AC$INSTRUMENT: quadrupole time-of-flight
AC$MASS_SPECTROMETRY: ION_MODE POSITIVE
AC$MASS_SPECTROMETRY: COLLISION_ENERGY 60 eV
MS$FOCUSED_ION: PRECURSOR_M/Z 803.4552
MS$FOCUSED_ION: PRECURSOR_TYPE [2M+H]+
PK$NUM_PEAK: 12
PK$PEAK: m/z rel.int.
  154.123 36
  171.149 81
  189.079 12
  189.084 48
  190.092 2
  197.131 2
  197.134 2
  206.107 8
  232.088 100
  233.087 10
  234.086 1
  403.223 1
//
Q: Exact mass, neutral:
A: 401.2227
Q: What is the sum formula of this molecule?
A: C21H28FN5O2
Q: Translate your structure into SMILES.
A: c1ccc(C(NC(=O)NCCCN2CCCCCC2=O)c2nccn2C)cc1F
Q: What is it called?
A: 3-[(3-fluorophenyl)(1-methyl-1H-imidazol-2-yl)methyl]-1-[3-(2-oxoazepan-1-yl)propyl]urea
